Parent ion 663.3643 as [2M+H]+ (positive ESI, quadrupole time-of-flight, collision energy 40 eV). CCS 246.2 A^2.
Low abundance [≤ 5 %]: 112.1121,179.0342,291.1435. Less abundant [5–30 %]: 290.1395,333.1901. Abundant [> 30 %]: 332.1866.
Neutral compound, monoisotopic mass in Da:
331.1784
Q: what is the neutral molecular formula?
C19H25NO4
Give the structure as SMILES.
c1cc(OCC(=O)O)cc(C(=O)N2CCCC(C)(C)C2CC=C)c1
